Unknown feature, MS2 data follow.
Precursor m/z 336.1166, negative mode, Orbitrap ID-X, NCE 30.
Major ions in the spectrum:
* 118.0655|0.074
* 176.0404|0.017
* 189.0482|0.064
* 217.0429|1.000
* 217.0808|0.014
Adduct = [M-H]-
Formula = C19H19N3OS
Smiles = Cc1cc2nc(SCC(=O)N3CCc4ccccc43)[nH]c2cc1C
